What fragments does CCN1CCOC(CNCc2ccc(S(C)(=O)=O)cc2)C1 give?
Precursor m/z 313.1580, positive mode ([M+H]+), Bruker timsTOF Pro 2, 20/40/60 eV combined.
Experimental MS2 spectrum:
Peak  mass  RA  Annotation
1  72.0809  3  C4H10N+
2  77.0390  5  C6H5+
3  84.0810  6  C5H10N+
4  86.0967  10  C5H12N+
5  100.0761  2  C5H10NO+
6  102.0920  15  C5H12NO+
7  107.0498  46
8  114.0918  4  C6H12NO+
9  116.1077  6  C6H14NO+
10  128.1078  21  C7H14NO+
11  169.0328  5  C8H9O2S+
12  198.0585  2  C9H12NO2S+
13  313.1587  100  C15H25N2O3S+
